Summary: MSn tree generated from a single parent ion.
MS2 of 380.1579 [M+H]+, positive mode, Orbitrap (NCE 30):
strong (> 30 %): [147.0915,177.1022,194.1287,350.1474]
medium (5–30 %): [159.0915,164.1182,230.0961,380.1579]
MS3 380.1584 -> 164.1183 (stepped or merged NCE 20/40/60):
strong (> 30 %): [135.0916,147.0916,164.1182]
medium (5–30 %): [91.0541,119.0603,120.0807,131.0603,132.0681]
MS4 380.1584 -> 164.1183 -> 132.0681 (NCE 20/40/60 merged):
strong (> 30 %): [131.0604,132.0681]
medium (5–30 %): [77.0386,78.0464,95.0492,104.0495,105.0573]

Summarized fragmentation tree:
C19H21F3N3O2+ -(C10H7F3O2)-> C9H14N3+ -(CH6N)-> C8H8N2+
Candidate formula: C19H20F3N3O2
Please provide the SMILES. O=C(Cc1ccc(C(F)(F)F)cc1)N1CCc2[nH]cnc2C12CCOCC2
